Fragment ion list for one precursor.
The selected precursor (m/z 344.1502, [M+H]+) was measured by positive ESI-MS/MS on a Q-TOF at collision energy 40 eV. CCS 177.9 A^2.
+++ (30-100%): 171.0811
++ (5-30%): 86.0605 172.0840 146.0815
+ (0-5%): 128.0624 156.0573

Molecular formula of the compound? C19H21NO5
Candidate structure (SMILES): COC(=O)C1CN(C(=O)Cc2cccc3ccc(OC)cc23)CCO1
